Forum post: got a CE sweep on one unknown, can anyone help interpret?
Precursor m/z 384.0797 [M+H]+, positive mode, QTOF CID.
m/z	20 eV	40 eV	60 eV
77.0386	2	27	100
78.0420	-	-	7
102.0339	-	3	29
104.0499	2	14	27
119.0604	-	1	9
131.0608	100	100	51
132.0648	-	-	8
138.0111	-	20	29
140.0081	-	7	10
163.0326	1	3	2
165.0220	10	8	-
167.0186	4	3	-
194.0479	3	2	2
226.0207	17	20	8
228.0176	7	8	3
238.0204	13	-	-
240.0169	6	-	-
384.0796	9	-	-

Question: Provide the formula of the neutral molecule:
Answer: C17H14ClN7S
Question: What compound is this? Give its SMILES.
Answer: c1cccc(-c2nnc(SCc3nnnn3-c3ccccc3)n2C)c1Cl
